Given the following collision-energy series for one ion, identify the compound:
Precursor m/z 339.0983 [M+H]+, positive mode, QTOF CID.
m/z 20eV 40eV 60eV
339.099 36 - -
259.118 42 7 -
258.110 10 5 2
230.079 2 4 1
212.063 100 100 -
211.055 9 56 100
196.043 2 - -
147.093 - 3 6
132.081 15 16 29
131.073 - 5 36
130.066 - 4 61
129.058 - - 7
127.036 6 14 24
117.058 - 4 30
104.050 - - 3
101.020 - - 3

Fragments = 259.118 C16H15F2N+, 258.110 C16H14F2N+, 132.081 C9H10N+, 131.073 C9H9N+, 127.036 C7H5F2+
Formula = C16H16F2N2O2S
Smiles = NS(=O)(=O)c1ccc2c(c1)N(Cc1cc(F)cc(F)c1)CCC2
